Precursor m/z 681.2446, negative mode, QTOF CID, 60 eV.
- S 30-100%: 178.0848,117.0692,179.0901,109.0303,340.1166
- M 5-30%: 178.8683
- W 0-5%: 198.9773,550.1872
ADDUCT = [2M-H]-
FORMULA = C19H19NO5
FRAGMENTS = 340.1166 C19H18NO5-; 117.0692 C9H9-; 109.0303 C6H5O2-
SMILES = Cc1cccc(C(CC(=O)O)NC(=O)C2COc3ccccc3O2)c1
